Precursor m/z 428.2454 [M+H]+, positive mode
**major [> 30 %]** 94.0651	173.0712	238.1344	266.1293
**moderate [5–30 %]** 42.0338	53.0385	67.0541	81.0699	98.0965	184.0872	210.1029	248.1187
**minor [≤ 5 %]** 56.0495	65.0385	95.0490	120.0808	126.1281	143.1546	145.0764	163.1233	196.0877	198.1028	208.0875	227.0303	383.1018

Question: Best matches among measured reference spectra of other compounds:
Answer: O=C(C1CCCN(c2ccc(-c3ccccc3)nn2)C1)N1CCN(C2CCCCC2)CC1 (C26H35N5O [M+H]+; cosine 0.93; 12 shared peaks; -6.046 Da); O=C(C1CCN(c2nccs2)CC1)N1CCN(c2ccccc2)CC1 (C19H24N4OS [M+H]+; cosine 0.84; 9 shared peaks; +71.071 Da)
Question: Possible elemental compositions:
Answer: C14H32F2N9O2P (-0.8 ppm), C26H29N5O (+2.1 ppm), C25H34ClN3O (-2.1 ppm), C16H35F2N7S2 (+4.2 ppm), C22H35ClFN3O2 (-4.8 ppm); 32 CHNOPSFCl formulas within 5 ppm
Question: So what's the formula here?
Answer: C26H29N5O
Question: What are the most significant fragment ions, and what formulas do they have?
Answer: 266.1293 C16H16N3O+, 173.0712 C10H9N2O+, 94.0651 C6H8N+
Question: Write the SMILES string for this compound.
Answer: C1CN(C(=O)C2CCCN(c3ccc(-c4ccccc4)nn3)C2)CCN1c1ccccc1
Question: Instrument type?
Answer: Orbitrap ID-X
Question: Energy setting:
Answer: NCE 60%
